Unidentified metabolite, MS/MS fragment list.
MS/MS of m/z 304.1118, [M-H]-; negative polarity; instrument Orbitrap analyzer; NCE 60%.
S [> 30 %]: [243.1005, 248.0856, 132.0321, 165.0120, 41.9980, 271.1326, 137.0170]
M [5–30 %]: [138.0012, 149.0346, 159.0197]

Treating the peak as [M-H]- leaves a neutral of 304.1118 + 1.0073 = 305.1191 Da.
Accurate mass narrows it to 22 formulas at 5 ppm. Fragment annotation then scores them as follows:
C15H19N3O2S -2.4 ppm, 100%
C8H16FN9OS +2.7 ppm, 85%
C7H18ClF2N7O2 +4.0 ppm, 68%
best_formula=C15H19N3O2S ppm_error=-2.4 rdbe=8
Major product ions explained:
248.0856 C12H14N3OS-, loss of C3H4O
243.1005 C13H13N3O2-, loss of C2H5S
165.0120 C7H5N2OS-, loss of C8H13NO
132.0321 C7H4N2O-, loss of C8H14NOS
41.9980 CNO-, loss of C14H18N2OS; cyanate
Give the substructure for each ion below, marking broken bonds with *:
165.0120 *c1cnc2c(c1)NC(=O)CS2
Everything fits CCC1(CNC(=O)c2cnc3c(c2)NC(=O)CS3)CCC1, a C15H19N3O2S molecule.
